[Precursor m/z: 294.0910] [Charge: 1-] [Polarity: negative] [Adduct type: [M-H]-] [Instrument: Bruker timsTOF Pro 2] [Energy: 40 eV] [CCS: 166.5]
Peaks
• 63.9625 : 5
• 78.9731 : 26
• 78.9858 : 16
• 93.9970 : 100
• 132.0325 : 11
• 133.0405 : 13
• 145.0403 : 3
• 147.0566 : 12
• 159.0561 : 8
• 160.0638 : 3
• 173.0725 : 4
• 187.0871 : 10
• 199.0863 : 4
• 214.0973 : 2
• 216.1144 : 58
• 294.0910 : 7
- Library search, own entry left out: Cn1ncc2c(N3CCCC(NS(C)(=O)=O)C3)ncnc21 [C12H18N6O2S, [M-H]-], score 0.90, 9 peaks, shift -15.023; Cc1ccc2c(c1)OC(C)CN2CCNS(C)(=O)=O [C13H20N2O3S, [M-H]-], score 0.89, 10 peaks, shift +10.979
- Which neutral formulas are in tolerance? C14H10FN7 (+0.4 ppm), C13H17N3O3S (-2.7 ppm), C13H14FN3O4 (+4.9 ppm), C10H19Cl2N5O (+5.5 ppm); 36 CHNOPSFCl formulas within 10 ppm
- Determine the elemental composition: C13H17N3O3S
- Give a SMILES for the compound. CS(=O)(=O)NC1CCCN(c2nccc3occc23)C1
